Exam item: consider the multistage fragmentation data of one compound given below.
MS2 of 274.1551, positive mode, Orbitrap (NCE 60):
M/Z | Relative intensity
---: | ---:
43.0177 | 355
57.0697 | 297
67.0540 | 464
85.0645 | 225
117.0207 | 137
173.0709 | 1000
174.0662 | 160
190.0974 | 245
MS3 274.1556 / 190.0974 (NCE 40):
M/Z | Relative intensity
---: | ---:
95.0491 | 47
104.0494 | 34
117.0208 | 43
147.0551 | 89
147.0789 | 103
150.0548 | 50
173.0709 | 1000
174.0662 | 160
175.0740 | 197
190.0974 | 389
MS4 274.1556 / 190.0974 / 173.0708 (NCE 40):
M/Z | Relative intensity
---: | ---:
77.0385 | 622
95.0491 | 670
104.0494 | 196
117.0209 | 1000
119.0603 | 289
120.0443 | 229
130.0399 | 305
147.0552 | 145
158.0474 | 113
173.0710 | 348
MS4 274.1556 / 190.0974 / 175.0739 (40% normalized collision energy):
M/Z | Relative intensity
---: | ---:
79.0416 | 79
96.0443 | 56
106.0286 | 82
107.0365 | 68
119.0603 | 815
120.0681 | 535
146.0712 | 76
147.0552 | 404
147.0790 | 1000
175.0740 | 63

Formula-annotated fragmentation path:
C15H20N3O2+, minus C5H8O gives C10H12N3O+, minus H3N gives C10H9N2O+
C15H20N3O2+, minus C5H8O gives C10H12N3O+, minus CH3 gives C9H9N3O+
Question: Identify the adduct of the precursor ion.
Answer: [M+H]+
Question: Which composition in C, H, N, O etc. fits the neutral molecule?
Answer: C15H19N3O2
Question: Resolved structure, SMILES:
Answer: COc1ccc2nc(NCC3CCCO3)c(C)nc2c1
